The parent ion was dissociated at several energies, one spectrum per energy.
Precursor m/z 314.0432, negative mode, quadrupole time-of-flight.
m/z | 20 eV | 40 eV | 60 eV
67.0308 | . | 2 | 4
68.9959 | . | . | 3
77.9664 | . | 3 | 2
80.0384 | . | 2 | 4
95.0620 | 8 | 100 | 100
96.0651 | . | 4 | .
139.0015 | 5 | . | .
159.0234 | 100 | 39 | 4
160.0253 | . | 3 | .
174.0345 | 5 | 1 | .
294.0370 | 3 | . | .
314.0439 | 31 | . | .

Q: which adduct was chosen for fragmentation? [M-H]-
Fragment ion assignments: 159.0234 C5H7N2O2S-
Anyone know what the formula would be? C9H12F3N3O4S
What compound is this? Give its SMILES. CCn1cc(S(=O)(=O)NC(CC(F)(F)F)C(=O)O)cn1
